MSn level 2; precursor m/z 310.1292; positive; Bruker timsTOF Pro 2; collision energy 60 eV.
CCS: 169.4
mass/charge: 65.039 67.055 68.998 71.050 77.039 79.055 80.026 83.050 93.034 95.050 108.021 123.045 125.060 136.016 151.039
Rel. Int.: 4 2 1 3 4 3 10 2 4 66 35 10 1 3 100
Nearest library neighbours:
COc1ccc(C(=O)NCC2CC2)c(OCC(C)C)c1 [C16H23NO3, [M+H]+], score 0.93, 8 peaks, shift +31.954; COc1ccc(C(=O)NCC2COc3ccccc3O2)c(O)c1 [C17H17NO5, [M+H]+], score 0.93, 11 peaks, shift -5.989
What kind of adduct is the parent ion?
[M+H]+
Candidate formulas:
C8H16F5N5O2 (-1.6 ppm), C16H15N5O2 (-2.1 ppm), C15H19NO6 (+2.2 ppm); 28 CHNOPSFCl formulas within 10 ppm
Molecular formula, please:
C15H19NO6
Can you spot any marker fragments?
77.039 = phenyl
Which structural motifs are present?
carboxylic acid; amide; phenol; methoxy; benzene ring
Compound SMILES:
COc1ccc(C(=O)NC2(CC(=O)O)CCOCC2)c(O)c1
